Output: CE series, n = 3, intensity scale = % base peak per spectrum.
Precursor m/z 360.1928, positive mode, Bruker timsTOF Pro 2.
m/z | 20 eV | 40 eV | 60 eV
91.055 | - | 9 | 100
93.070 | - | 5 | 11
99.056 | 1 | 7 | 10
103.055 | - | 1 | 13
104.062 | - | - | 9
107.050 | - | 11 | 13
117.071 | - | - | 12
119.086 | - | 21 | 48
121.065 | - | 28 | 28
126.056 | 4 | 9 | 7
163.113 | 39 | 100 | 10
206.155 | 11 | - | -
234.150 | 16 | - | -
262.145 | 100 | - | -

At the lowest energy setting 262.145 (C15H20NO3+) is the base peak; at the highest, 91.055 (C7H7+) is.
Precursor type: [M+H]+. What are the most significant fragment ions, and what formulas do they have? 262.145 C15H20NO3+, 234.150 C14H20NO2+, 206.155 C13H20NO+, 163.113 C11H15O+, 121.065 C8H9O+, 119.086 C9H11+, 117.071 C9H9+, 103.055 C8H7+. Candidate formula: C19H25N3O4. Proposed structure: Cc1cc(NC(=O)CN(C)C(=O)C(C)Oc2cccc(C(C)C)c2)no1.
